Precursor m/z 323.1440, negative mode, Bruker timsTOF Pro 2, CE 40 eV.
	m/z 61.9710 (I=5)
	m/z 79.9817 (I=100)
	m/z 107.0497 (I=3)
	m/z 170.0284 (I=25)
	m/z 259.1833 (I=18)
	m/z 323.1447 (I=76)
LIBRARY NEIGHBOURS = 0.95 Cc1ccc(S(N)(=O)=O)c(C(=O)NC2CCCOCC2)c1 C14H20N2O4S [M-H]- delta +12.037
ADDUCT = [M-H]-
NEUTRAL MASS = 324.1508
FORMULA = C16H24N2O3S
FRAGMENTS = 170.0284 C7H8NO2S-, 107.0497 C7H7O-, 79.9817 H2NO2S-, 61.9710 NOS-
SMILES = c1cc(C)cc(C(=O)NC2CCC(C)(C)CC2)c1S(N)(=O)=O
